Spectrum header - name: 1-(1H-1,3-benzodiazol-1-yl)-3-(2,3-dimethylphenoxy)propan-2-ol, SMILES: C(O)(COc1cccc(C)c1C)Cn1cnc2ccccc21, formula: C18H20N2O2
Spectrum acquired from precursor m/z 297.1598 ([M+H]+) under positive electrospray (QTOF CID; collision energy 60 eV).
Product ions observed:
|M/Z|rel_int|Annotation|
|:---|:---|:---|
|77.040|7|C6H5+|
|79.055|3|C6H7+|
|91.055|3|C7H7+|
|92.050|6||
|103.055|3|C8H7+|
|104.051|6||
|105.070|6|C8H9+|
|118.054|2|C7H6N2+|
|119.061|17|C7H7N2+|
|131.061|100|C8H7N2+|
|157.077|3|C10H9N2+|
|159.092|10|C10H11N2+|
Ion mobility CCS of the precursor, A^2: 170.8
